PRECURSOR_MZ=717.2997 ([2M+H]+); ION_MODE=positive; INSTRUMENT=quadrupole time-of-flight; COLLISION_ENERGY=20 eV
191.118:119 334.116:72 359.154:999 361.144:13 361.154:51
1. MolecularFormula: C18H22N4O2S
2. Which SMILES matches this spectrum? CCCc1cnc(NC(=O)N2CCNC(=O)CC2c2ccccc2)s1
3. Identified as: 5-oxo-7-phenyl-N-(5-propyl-1,3-thiazol-2-yl)-1,4-diazepane-1-carboxamide
